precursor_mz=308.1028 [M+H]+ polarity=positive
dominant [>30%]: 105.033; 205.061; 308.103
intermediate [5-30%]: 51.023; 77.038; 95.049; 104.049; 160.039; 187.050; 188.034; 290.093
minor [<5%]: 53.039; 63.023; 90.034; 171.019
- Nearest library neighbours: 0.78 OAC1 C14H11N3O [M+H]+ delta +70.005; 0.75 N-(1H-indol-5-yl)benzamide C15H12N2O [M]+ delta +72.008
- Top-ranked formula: C17H13N3O3
- Can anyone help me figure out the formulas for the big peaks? 290.093 C17H12N3O2+, 187.050 C10H7N2O2+, 105.033 C7H5O+, 104.049 C7H6N+, 90.034 C6H4N+, 77.038 C6H5+
- What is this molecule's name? N-(8-Methyl-[1,3]dioxolo[4,5-g]quinazolin-6-yl)-benzamide
- Candidate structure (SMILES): Cc1nc(NC(=O)c2ccccc2)nc2cc3c(cc12)OCO3
- Instrument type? Orbitrap ID-X, MSn scans merged into one pseudo-MS2
- Collision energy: stepped or merged NCE 20/40/45/60
